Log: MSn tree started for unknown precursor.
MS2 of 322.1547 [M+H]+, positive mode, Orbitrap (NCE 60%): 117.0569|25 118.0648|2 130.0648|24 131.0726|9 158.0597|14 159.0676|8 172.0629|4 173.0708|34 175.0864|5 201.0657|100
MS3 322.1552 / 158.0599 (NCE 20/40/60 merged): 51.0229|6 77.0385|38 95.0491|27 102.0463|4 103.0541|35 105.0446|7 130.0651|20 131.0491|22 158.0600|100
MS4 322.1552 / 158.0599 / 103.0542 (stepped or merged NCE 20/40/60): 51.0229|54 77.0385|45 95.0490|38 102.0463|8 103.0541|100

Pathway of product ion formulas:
C19H20N3O2+, minus C9H12N2O gives C10H8NO+, minus C2HNO gives C8H7+
Question: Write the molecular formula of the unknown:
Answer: C19H19N3O2
Question: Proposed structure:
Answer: O=C(NCCc1ccccc1)NCc1ccc(-c2ccco2)nc1
